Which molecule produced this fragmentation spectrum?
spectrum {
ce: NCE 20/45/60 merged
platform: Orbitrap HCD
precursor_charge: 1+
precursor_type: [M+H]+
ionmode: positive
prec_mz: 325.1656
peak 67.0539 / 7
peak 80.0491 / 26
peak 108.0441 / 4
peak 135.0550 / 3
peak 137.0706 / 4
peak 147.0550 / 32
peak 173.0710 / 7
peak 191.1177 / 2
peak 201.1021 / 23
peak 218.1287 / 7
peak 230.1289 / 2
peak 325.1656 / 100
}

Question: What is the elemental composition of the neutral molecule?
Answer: C18H20N4O2
Question: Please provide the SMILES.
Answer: O=C(Cn1cccc1)NCC1CCCN1c1nc2ccccc2o1
